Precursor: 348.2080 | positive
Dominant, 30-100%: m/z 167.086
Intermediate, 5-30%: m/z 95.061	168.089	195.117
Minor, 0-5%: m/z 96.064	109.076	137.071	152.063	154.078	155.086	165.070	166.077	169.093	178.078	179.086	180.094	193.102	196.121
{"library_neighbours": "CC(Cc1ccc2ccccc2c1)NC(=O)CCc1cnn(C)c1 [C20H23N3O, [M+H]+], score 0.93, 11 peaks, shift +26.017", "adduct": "[M+H]+", "neutral_mass": "347.1998", "formula": "C22H25N3O", "smiles": "CC(Cc1ccc(-c2ccccc2)cc1)NC(=O)CCc1cnn(C)c1", "instrument": "Bruker timsTOF Pro 2", "collision_energy": "40 eV", "ccs": "177.7"}
